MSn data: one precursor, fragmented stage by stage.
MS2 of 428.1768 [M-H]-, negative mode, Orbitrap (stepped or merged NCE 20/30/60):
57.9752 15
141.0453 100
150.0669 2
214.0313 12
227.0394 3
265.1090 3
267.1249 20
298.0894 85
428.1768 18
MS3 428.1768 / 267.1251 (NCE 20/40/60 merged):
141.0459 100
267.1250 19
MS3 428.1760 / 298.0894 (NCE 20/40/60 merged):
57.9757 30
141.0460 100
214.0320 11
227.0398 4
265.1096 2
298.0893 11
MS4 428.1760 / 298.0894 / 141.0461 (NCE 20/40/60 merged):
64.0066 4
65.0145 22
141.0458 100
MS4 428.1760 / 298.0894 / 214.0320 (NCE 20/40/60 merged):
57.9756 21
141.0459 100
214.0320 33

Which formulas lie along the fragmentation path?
C21H26N5O3S-, minus C6H11NO2S gives C15H15N4O-
Formula: C21H27N5O3S
Smiles: COCCCNC(=O)CSc1nnc(-c2c[nH]c3ccccc23)n1CC1CCCO1
